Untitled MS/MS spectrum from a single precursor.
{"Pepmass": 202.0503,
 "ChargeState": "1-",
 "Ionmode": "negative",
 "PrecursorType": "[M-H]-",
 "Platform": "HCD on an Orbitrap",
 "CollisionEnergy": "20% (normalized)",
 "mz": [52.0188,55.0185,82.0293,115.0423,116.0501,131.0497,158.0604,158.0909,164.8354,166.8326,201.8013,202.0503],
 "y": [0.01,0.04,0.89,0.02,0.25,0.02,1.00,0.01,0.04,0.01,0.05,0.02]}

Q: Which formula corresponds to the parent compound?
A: C11H9NO3
Q: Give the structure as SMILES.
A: Cc1onc(-c2ccccc2)c1C(=O)O
